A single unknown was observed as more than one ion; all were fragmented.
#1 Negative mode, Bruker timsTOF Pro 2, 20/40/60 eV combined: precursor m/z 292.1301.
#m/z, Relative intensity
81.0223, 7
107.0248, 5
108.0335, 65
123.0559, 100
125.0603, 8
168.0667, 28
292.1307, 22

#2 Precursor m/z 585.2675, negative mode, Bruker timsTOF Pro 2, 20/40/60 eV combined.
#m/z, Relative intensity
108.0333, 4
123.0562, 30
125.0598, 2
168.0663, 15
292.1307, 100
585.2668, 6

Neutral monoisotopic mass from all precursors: 293.1374 from 292.1301 as [M-H]-; 293.1374 from 585.2675 as [2M-H]-.
Formula: C14H19N3O4
Fragments: from the [M-H]- precursor, 168.0667 C8H10NO3-; 125.0603 C7H9O2-; 123.0559 C6H7N2O-; 108.0335 C5H4N2O-; 81.0223 C4H3NO-
Smiles: COc1cc(NC(=O)NC2CCC(C(=O)O)CC2)ccn1
